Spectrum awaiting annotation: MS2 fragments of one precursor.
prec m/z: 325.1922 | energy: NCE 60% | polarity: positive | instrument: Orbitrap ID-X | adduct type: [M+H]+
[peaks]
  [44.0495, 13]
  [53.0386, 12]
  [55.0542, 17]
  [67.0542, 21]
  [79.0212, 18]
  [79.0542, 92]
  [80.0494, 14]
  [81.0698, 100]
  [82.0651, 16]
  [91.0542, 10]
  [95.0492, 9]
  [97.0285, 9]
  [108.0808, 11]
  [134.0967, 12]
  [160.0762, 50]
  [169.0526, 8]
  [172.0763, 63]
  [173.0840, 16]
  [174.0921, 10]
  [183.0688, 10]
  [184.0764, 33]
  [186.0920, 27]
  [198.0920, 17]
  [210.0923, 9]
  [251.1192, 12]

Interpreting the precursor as [M+H]+ gives M = 325.1922 - 1.0073, i.e. 324.1849 Da.
13 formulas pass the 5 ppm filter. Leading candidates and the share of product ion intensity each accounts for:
C17H25FN2O3 0.0 ppm, 68%
C10H25FN8OS -2.1 ppm, 72%
C11H26FN6O2P +3.2 ppm, 72%
C20H24N2O2 +3.5 ppm, 97%
C10H22F2N8O2 +4.8 ppm, 82%
Preferred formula C20H24N2O2 -- +3.5 ppm, RDBE 10, strongest fragment support.
Which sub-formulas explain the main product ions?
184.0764 C12H10NO+, loss of C8H15NO
172.0763 C11H10NO+, loss of C9H15NO
160.0762 C10H10NO+, loss of C10H15NO
81.0698 C6H9+, loss of C14H16N2O2
79.0542 C6H7+, loss of C14H18N2O2
Fragmentation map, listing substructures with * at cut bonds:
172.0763 *C(*)c1ccnc2ccc(OC)cc12
160.0762 *c1ccnc2ccc(OC)cc12
All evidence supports C20H24N2O2 with the connectivity C=CC1CN2CCC1CC2C(O)c1ccnc2ccc(OC)cc12.
Isomers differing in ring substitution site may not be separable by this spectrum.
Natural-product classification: Alkaloids / Tryptophan alkaloids
